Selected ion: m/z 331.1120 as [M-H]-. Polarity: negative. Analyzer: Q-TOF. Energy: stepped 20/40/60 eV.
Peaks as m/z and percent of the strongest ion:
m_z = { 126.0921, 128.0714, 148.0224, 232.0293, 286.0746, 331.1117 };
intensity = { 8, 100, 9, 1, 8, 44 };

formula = C17H20N2O3S
smiles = O=C(O)C1CCCCN1C(=O)CCCc1nc2ccccc2s1
